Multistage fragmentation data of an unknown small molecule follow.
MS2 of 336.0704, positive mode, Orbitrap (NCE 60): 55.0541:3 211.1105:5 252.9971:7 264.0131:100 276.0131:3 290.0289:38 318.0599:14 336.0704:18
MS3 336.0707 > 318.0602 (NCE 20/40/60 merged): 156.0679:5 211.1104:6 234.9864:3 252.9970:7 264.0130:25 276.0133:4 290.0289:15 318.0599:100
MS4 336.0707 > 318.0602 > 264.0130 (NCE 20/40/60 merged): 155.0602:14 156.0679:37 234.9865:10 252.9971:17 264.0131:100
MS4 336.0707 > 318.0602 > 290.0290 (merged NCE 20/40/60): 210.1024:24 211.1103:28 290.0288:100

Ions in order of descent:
C15H19BrN3O+ -(H2O)-> C15H17BrN3+ -(C4H6)-> C11H11BrN3+
C15H19BrN3O+ -(H2O)-> C15H17BrN3+ -(C2H4)-> C13H13BrN3+
{"adduct": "[M+H]+", "formula": "C15H18BrN3O", "name": "1-(6-bromo-5,7-dimethyl-1,8-naphthyridin-2-yl)piperidin-4-ol", "smiles": "Cc1nc2nc(N3CCC(O)CC3)ccc2c(C)c1Br"}
